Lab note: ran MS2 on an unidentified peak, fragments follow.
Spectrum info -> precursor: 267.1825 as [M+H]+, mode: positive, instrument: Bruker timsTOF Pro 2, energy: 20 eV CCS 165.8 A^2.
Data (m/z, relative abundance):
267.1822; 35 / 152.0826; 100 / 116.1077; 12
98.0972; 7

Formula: C13H22N4O2
Rdbe: 5
Groups: alcohol; urea; pyrazole
Name: 3-[(1-hydroxycyclobutyl)methyl]-3-methyl-1-(1,3,5-trimethyl-1H-pyrazol-4-yl)urea
Smiles: Cc1nn(C)c(C)c1NC(=O)N(C)CC1(O)CCC1
